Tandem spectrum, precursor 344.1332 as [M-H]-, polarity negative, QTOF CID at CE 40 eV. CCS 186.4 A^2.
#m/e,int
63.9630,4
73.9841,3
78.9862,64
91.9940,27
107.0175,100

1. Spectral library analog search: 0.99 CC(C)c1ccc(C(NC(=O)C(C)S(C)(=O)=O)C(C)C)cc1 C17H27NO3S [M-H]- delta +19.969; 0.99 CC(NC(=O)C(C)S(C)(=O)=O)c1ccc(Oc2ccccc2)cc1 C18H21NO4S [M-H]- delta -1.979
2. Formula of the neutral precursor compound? C19H23NO3S
3. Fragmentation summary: 107.0175 C3H7O2S-, 91.9940 C2H4O2S-, 78.9862 CH3O2S-, 63.9630 O2S-
4. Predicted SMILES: CC(C(=O)NC(CCc1ccccc1)c1ccccc1)S(C)(=O)=O
